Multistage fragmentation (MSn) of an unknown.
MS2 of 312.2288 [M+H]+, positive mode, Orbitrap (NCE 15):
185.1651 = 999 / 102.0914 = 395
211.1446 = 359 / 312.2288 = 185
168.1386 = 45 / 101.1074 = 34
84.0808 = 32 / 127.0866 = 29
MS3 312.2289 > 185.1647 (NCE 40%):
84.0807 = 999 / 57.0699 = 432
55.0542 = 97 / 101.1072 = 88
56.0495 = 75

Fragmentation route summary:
C16H30N3O3+ -(C6H9NO2)-> C10H21N2O+
{"formula": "C16H29N3O3", "smiles": "CC(C)CC(=O)N1CCC(NC(=O)NC2CCOCC2)CC1", "name": "3-[1-(3-methylbutanoyl)piperidin-4-yl]-1-(oxan-4-yl)urea"}
